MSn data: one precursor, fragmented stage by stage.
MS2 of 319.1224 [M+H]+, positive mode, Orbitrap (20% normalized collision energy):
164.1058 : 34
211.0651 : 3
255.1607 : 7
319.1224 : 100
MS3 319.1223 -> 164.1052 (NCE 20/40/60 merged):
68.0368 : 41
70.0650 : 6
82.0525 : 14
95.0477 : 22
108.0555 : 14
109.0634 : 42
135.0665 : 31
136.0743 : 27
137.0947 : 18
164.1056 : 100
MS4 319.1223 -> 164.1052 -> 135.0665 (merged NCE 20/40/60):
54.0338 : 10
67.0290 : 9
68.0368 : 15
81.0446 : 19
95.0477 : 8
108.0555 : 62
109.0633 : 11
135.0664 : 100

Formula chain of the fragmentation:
C15H19N4O2S+ -(C7H7O2S)-> C8H12N4+ -(C2H5)-> C6H7N4+
Which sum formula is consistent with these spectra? C15H18N4O2S. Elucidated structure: O=S(=O)(Cc1ccccc1)Nc1cnc(N2CCCC2)nc1.
